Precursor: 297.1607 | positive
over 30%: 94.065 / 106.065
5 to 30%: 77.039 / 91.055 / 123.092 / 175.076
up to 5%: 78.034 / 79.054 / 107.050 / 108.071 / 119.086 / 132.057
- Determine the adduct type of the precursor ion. [M+H]+
- MONOISOTOPIC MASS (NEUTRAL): 296.1525
- So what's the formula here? C18H20N2O2
- Major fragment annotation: 175.076 C11H11O2+; 123.092 C7H11N2+; 106.065 C7H8N+; 94.065 C6H8N+; 91.055 C7H7+
- Motif-indicating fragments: 91.055 = benzyl/tropylium; 77.039 = phenyl
- Which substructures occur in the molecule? amide, phenol, benzene ring, pyridine
- Molecular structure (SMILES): Cc1cnccc1CNC(=O)c1ccc2c(c1O)CCCC2
- Which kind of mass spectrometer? Bruker timsTOF Pro 2
- CE: 60 eV
- Collision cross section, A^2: 180.9
